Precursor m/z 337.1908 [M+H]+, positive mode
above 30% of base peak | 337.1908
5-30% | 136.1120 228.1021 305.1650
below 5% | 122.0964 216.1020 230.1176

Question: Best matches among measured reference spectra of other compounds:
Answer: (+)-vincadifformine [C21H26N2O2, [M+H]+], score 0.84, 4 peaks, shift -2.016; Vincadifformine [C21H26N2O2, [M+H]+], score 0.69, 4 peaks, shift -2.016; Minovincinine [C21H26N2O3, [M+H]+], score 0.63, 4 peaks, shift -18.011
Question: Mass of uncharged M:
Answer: 336.1838
Question: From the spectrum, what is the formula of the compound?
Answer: C21H24N2O2
Question: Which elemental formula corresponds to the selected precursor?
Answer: C21H25N2O2+
Question: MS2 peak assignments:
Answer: 305.1650 C20H21N2O+; 228.1021 C14H14NO2+; 136.1120 C9H14N+
Question: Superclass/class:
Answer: Plumeran-type alkaloids
Question: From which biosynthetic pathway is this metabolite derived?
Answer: Alkaloids / Tryptophan alkaloids
Question: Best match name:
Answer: Tabersonine
Question: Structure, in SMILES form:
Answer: CCC12C=CCN3CCC4(C(=C(C(=O)OC)C1)Nc1ccccc14)C32
Question: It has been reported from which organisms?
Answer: Catharanthus roseus, Voacanga africana, Tabernaemontana divaricata, Tabernaemontana dichotoma and 32 more
Question: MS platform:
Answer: Orbitrap ID-X
Question: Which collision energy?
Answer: NCE 20
